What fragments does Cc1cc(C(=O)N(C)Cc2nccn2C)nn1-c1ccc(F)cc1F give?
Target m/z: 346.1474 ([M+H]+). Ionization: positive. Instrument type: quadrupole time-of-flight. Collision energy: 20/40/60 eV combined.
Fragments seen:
abundant (above 30% of base peak) | 95.061 346.149 [C17H18F2N5O+]
less abundant (5-30%) | 178.034 [C9H4F2N2+] 221.053 [C11H7F2N2O+] 315.106 [C16H13F2N4O+]
